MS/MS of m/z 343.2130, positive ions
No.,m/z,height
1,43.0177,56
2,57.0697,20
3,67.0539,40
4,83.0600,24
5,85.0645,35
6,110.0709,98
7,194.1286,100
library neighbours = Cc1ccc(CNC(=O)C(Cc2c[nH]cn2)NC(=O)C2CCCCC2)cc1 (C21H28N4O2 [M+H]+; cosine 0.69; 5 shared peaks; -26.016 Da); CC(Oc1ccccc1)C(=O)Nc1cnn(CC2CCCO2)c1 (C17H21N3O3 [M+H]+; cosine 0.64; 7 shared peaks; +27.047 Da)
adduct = [M+H]+
neutral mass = 342.2056
formula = C19H26N4O2
groups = amide, benzene ring, pyrazole
smiles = Cc1ccc(NC(=O)C(C)Nc2cnn(CC3CCCO3)c2)cc1C
instrument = Orbitrap ID-X
collision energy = NCE 60%
